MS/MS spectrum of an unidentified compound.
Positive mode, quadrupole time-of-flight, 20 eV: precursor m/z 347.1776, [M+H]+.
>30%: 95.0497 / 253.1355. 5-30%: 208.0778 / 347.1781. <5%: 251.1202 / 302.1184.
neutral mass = 346.1693
precursor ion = C19H24FN2O3+
fragments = 253.1355 C13H18FN2O2+, 208.0778 C11H11FNO2+
formula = C19H23FN2O3
rdbe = 9
groups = amide; tertiary amine; benzene ring; furan; aryl fluoride
smiles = Cc1ccc(CN(CCN(C)C)C(=O)C2Cc3cc(F)ccc3O2)o1
